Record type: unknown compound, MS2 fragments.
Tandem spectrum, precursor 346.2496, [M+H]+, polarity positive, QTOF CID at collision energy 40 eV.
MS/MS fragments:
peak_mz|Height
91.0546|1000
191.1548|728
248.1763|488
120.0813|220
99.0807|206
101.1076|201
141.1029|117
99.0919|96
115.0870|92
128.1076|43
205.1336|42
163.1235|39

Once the [M+H]+ adduct is accounted for, M = 346.2496 - 1.0073 = 345.2423 Da.
Q: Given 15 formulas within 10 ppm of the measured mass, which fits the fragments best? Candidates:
C20H31N3O2 +2.0 ppm, 100%
C13H28FN9O +6.5 ppm, 99%
C16H27N9 +9.8 ppm, 86%
Taking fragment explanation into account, C20H31N3O2 ranks highest (+2.0 ppm; RDBE 7).
Going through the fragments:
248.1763 C14H22N3O+, loss of C6H10O
191.1548 C12H19N2+, loss of C8H13NO2
120.0813 C8H10N+, loss of C12H22N2O2
99.0807 C6H11O+, loss of C14H21N3O
91.0546 C7H7+, loss of C13H25N3O2; benzyl/tropylium
Result: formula C20H31N3O2, SMILES CC(C)(C)CC(=O)NCC(=O)N1CCCN(Cc2ccccc2)CC1
